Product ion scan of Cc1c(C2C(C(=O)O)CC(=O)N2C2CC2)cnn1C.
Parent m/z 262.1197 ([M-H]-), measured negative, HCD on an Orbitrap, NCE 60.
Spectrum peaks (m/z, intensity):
major: [160.077, 145.053 [C9H7NO-], 138.056 [C7H8NO2-], 120.070 [C7H8N2-], 55.019 [C3H3O-], 41.998 [CNO-]]
